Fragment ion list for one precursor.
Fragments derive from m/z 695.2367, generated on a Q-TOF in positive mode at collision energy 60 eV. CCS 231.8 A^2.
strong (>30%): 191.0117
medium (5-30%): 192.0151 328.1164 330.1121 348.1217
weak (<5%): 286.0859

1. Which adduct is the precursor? [2M+H]+
2. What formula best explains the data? C16H17F4NO3
3. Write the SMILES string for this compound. O=C(O)CC1CCCN(C(=O)c2ccc(F)cc2C(F)(F)F)CC1
